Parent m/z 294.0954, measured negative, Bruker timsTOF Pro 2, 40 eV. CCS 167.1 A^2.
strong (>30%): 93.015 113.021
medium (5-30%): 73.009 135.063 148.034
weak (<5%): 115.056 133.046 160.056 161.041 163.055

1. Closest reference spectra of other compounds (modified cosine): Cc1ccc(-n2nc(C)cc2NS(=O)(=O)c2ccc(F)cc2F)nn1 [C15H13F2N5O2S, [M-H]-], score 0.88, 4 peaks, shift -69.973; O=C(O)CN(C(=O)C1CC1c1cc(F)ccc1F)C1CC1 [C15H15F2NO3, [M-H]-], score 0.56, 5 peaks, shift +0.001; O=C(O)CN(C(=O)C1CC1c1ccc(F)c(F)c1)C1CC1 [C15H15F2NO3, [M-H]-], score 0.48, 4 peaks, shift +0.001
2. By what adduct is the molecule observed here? [M-H]-
3. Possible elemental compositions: C7H17ClF3N5O2 (+1.3 ppm), C18H17NOS (-1.4 ppm), C15H15F2NO3 (+2.3 ppm), C9H17N3O8 (+3.8 ppm), C11H14FN7S (+3.8 ppm); 32 CHNOPSFCl formulas within 10 ppm
4. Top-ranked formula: C15H15F2NO3
5. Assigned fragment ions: 113.021 C6H3F2-
6. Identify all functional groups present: carboxylic acid; amide; benzene ring; aryl fluoride
7. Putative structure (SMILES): O=C(O)C1CC1C(=O)NC(c1cc(F)ccc1F)C1CC1
8. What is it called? 2-{[cyclopropyl(2,5-difluorophenyl)methyl]carbamoyl}cyclopropane-1-carboxylic acid
